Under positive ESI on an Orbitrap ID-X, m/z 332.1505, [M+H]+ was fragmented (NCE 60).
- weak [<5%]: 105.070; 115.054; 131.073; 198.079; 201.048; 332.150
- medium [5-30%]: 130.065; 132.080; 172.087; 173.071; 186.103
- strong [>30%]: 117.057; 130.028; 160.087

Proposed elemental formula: C19H17N5O
Fragmentation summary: 186.103 C11H12N3+; 173.071 C10H9N2O+; 172.087 C10H10N3+; 160.087 C9H10N3+; 132.080 C9H10N+; 130.065 C9H8N+; 130.028 C8H4NO+; 117.057 C8H7N+
Total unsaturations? 14
Compound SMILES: c1cc(-c2cc(C)n(CCNC(=O)c3cccc(C#N)c3)n2)ccn1
